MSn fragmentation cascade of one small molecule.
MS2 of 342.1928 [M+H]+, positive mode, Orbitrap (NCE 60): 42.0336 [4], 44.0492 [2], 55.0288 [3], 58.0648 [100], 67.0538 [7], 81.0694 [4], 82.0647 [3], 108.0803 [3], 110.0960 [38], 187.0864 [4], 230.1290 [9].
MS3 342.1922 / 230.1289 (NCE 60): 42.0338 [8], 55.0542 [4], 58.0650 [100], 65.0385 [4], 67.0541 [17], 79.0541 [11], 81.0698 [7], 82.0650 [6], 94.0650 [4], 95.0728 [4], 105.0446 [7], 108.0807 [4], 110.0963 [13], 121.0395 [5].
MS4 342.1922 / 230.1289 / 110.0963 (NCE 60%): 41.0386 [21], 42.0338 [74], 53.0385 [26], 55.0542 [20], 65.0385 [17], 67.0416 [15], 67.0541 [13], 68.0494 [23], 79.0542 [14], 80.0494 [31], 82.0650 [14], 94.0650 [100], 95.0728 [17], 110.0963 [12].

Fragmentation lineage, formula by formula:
C18H24N5O2+, minus C5H8N2O gives C13H16N3O+, minus C6H4N2O gives C7H12N+
Which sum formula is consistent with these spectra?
C18H23N5O2
Canonical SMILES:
CC(C)c1noc(CN2CCCC(COc3cc(C#N)ccn3)C2)n1
